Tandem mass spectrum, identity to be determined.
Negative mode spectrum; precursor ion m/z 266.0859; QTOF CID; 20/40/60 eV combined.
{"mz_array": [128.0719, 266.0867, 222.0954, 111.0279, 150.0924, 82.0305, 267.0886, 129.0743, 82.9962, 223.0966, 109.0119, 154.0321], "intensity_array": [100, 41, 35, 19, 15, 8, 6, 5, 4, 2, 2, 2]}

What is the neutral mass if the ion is [M-H]-? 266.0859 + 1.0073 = 267.0932 Da.
18 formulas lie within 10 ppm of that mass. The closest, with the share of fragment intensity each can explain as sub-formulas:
C13H17NO3S +1.0 ppm, 96%
C10H18FNO4S -3.3 ppm, 95%
C8H12F3N5O2 -4.2 ppm, 84%
C7H18N5O2PS +4.8 ppm, 96%
C10H15F2NO5 +5.0 ppm, 84%
Coverage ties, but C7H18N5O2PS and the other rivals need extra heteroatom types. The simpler C13H17NO3S is right (+1.0 ppm; RDBE 6).
Identify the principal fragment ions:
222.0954 C12H16NOS-, loss of carbon dioxide (CO2)
150.0924 C9H12NO-, loss of C4H4O2S
128.0719 C6H10NO2-, loss of C7H6OS
111.0279 C6H7S-, loss of C7H9NO3
82.9962 C4H3S-, loss of C9H13NO3
82.0305 C4H4NO-, loss of C9H12O2S
For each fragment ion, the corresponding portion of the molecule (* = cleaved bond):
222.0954 *C1CCCN(C(=O)CCc2cccs2)C1
128.0719 *N1CCCC(C(=O)O)C1
111.0279 *CCc1cccs1
82.9962 *c1cccs1
Result: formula C13H17NO3S, SMILES O=C(O)C1CCCN(C(=O)CCc2cccs2)C1
